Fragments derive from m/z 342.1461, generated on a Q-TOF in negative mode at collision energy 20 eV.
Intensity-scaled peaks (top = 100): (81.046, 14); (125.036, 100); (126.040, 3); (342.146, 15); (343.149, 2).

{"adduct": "[M-H]-", "candidate_formulas": "C18H21N3O4 (+0.5 ppm), C13H21F4N3O3 (+4.3 ppm), C16H18FN7O (-6.7 ppm); 51 CHNOPSFCl formulas within 10 ppm", "formula": "C18H21N3O4", "smiles": "Cn1ncc(C(=O)O)c1C(=O)N1CCOC(CCc2ccccc2)C1", "name": "1-methyl-5-[2-(2-phenylethyl)morpholine-4-carbonyl]-1H-pyrazole-4-carboxylic acid"}
